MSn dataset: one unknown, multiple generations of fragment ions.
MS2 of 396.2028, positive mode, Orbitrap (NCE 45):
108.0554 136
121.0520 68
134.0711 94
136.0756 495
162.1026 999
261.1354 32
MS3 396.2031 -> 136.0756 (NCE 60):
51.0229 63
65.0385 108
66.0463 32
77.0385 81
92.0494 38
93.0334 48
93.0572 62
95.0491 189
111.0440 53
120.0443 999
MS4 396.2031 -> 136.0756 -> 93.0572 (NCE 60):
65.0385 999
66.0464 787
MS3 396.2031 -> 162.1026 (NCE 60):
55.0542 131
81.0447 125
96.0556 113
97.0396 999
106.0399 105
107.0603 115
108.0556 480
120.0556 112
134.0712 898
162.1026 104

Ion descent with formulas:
C21H26N5O3+ -(C13H16N4O2)-> C8H10NO+ -(C2H3O)-> C6H7N+
C21H26N5O3+ -(C12H14N2O3)-> C9H12N3+
Q: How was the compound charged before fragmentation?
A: [M+H]+
Q: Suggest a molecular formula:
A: C21H25N5O3
Q: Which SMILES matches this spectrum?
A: COc1ccccc1N1CC(C(=O)NC2CCCN(c3ncccn3)C2)CC1=O
